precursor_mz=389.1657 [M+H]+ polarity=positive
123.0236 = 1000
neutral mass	388.1587
formula	C24H21FN2O2
fragments	123.0236 C7H4FO+
smiles	COc1ccc(C(CNC(=O)c2ccccc2F)c2c[nH]c3ccccc23)cc1
instrument	Orbitrap ID-X
collision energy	60% (normalized)
